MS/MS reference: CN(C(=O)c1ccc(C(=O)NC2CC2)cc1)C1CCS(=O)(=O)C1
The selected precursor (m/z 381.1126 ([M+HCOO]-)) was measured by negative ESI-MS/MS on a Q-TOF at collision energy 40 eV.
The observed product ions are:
Product m/z   intensity (%)
===========================
90.9849       16.8
105.0337      3.2
134.0610      20.1
160.0765      23.0
162.0560      6.8
164.0718      13.7
190.0873      10.7
199.0872      4.1
217.0984      36.0
252.0699      100.0
308.0959      2.6
335.1065      21.1
Ion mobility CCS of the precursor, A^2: 186.4
